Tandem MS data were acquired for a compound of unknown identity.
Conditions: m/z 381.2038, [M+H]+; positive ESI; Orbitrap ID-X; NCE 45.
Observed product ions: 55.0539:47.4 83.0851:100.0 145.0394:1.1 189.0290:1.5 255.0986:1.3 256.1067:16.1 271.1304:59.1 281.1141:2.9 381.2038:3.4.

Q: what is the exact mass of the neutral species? 380.1961. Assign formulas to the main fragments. 271.1304 C13H15N6O+, 83.0851 C6H11+, 55.0539 C4H7+. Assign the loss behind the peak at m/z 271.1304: C7H10O. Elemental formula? C20H24N6O2. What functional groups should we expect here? amide, methoxy, aniline nitrogen, benzene ring, pyrazole, pyrimidine. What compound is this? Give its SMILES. O=C(Nc1cc(Nc2ncnc3c2cnn3C)ccc1OC)C1CCCCC1.
